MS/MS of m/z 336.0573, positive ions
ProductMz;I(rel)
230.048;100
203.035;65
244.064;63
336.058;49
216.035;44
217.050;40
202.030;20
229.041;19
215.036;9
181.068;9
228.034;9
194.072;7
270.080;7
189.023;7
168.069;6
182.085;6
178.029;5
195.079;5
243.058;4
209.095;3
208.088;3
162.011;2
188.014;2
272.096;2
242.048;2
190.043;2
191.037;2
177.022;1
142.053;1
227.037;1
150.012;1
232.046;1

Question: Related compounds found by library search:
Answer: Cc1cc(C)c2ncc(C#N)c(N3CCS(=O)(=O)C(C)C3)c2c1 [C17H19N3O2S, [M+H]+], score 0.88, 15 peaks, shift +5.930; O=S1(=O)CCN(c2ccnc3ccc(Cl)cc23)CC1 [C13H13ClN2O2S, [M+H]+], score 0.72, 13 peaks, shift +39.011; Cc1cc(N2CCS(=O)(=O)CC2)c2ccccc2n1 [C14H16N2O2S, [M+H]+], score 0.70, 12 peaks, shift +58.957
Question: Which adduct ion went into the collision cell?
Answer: [M+H]+
Question: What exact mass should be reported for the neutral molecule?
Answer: 335.0495
Question: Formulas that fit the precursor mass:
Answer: C8H5F4N9O2 (-0.6 ppm), C15H14ClN3O2S (+1.5 ppm), C10H16F3NO4S2 (+8.2 ppm); 94 CHNOPSFCl formulas within 10 ppm
Question: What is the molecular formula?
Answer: C15H14ClN3O2S
Question: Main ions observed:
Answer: 244.064 C13H11ClN3+, 230.048 C12H9ClN3+, 228.034 C12H7ClN3+, 215.036 C12H8ClN2+, 203.035 C11H8ClN2+
Question: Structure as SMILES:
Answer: C1C(C)S(=O)(=O)CCN1c1c(C#N)cnc2ccc(Cl)cc12
Question: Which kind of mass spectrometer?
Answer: Bruker timsTOF Pro 2
Question: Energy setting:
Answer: 40 eV
Question: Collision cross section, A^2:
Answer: 178.2
